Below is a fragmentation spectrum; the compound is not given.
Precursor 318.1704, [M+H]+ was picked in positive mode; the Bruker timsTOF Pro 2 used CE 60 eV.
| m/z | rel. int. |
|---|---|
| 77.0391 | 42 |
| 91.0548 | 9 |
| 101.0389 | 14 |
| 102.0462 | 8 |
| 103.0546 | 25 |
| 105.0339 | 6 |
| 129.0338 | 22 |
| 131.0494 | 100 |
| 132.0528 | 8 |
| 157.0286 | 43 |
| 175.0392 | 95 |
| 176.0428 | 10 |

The [M+H]+ assignment implies a neutral mass of 318.1704 - 1.0073 = 317.1631 Da.
Accurate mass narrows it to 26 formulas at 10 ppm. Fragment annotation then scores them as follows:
C9H25FN5O4P +1.0 ppm, 47%
C18H23NO4 +1.3 ppm, 93%
C16H25F2NOS +2.0 ppm, 46%
C16H20FN5O -6.5 ppm, 59%
C14H19N7O2 +9.8 ppm, 68%
Highest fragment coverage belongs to C18H23NO4, which deviates by +1.3 ppm and has RDBE 8.
Major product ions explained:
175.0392 C10H7O3+, loss of C8H17NO
157.0286 C10H5O2+, loss of C8H19NO2
131.0494 C9H7O+, loss of C9H17NO3
103.0546 C8H7+, loss of C10H17NO4
77.0391 C6H5+, loss of C12H19NO4; phenyl
Annotated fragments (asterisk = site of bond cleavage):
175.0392 *Cc1ccc2oc(C(=O)O)cc2c1
157.0286 *Cc1ccc2oc(C(*)=O)cc2c1
131.0494 *Cc1ccc2oc(*)cc2c1
Match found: C18H23NO4 / CC(C)C1CN(Cc2ccc3oc(C(=O)O)cc3c2)CCCO1
